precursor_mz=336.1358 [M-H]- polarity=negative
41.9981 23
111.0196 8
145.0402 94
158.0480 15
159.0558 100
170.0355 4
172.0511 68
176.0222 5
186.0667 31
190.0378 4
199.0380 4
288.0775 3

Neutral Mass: 337.1426
Candidate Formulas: C12H25ClN5O2P (-1.1 ppm), C19H19N3O3 (+1.3 ppm), C18H24ClNO3 (-4.1 ppm); 25 CHNOPSFCl formulas within 5 ppm
Formula: C19H19N3O3
Precursor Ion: C19H18N3O3-
Fragments: 186.0667 C10H8N3O-; 172.0511 C9H6N3O-; 159.0558 C9H7N2O-; 145.0402 C8H5N2O-; 41.9981 CNO-
Groups: amide, methoxy, benzene ring, pyrimidine
Smiles: COCc1cccc(C(=O)N(C)Cc2nc(=O)c3ccccc3[nH]2)c1
Name: 3-(methoxymethyl)-N-methyl-N-[(4-oxo-3,4-dihydroquinazolin-2-yl)methyl]benzamide
Instrument: Orbitrap ID-X
Collision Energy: NCE 60%
